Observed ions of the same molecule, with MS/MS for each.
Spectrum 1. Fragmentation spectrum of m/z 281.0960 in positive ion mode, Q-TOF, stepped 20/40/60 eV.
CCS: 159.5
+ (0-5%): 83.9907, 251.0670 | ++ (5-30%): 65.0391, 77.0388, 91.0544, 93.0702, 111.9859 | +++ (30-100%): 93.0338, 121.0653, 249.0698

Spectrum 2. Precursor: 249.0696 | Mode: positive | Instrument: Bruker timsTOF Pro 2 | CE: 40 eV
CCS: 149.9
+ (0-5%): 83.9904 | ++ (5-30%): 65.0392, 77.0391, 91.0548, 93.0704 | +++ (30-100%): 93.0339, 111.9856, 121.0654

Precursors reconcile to 280.0887 from 281.0960 as [M+H]+; 280.0885 from 249.0696 as [M+H-CH3OH]+.
Q: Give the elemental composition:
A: C13H16N2O3S
Q: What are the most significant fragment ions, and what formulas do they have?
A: from the [M+H-CH3OH]+ precursor, 121.0654 C8H9O+, 111.9856 C4H2NOS+, 93.0339 C6H5O+, 91.0548 C7H7+, 77.0391 C6H5+
Q: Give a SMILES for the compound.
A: O=C(OC)C1C2CCC(C2)C1NC(=O)c1cscn1
